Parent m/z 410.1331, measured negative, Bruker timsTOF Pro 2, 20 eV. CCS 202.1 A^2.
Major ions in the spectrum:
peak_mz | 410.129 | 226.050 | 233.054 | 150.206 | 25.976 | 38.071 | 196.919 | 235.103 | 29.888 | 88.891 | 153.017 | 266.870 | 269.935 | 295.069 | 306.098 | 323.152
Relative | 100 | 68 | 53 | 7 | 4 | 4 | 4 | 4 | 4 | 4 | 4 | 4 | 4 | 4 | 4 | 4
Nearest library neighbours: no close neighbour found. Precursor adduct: [M-H]-. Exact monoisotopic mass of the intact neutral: 411.1406. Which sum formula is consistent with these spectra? C19H20F3N3O4. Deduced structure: Cc1cc(=O)c(C(=O)NC2(CCO)CCOC2)nn1-c1cccc(C(F)(F)F)c1.
